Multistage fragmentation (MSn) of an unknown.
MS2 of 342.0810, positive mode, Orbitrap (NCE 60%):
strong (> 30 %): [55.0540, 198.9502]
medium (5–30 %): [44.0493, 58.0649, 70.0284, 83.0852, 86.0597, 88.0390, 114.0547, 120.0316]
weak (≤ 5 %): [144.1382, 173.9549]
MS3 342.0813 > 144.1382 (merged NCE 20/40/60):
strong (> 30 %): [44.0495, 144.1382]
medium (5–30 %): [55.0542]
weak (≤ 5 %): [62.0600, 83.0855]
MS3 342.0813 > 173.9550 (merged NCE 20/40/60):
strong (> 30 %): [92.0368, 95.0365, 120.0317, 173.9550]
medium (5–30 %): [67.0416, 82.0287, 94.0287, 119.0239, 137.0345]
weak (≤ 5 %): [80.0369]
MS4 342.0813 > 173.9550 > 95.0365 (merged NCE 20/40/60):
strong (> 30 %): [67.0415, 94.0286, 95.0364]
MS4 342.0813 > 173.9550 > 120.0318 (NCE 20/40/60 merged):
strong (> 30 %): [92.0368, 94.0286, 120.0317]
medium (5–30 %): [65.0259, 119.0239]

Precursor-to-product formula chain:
C14H21BrN3O2+ -(C6H3BrN2O)-> C8H18NO+
Note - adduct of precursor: [M+H]+. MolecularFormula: C14H20BrN3O2. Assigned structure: n1ccc(NC(=O)N2CCOCC2CC(C)C)c(Br)c1.
